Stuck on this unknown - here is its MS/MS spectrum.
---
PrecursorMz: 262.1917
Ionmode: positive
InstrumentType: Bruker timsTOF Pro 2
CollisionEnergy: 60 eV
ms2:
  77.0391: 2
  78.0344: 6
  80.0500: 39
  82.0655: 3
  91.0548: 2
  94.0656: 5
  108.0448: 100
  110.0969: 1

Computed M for [M+H]+: 262.1917 - 1.0073 = 261.1844
Exam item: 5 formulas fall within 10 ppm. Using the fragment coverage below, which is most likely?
C15H23N3O +1.2 ppm, 100%
C12H24FN3O2 -3.2 ppm, 6%
C8H20FN9 +7.1 ppm, 30%
Of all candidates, C15H23N3O explains the product ions best (+1.2 ppm, RDBE 6).
Observed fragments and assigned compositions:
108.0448 C6H6NO+, loss of C9H18N2
94.0656 C6H8N+, loss of C9H16N2O
80.0500 C5H6N+, loss of C10H18N2O
78.0344 C5H4N+, loss of C10H20N2O
Here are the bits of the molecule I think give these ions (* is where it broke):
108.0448 *C(=O)c1cccn1C
80.0500 *c1cccn1C
78.0344 *c1cccn1C
Assigned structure CN(C)C1CC(NC(=O)c2cccn2C)C12CCC2; molecular formula C15H23N3O.
